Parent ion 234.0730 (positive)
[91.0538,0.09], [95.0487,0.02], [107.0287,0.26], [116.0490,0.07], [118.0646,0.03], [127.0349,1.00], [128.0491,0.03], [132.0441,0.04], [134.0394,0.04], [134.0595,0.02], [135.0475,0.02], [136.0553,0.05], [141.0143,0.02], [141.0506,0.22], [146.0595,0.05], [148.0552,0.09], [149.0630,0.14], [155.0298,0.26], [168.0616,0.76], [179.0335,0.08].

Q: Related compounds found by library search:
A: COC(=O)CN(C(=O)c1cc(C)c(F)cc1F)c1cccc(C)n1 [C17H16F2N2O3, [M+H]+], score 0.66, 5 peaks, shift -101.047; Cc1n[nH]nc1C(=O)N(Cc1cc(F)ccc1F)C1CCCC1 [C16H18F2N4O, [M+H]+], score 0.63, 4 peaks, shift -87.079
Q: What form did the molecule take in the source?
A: [M+H]+
Q: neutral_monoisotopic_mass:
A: 233.0664
Q: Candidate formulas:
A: C8H15N3OS2 (+0.3 ppm), C13H9F2NO (+2.2 ppm), C10H10F3NO2 (-2.7 ppm), C5H13F2N3O3S (+5.0 ppm); 7 CHNOPSFCl formulas within 5 ppm
Q: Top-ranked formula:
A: C10H10F3NO2
Q: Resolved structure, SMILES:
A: CNC(C(=O)O)c1ccccc1C(F)(F)F
Q: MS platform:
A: Orbitrap ID-X
Q: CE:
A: NCE 60
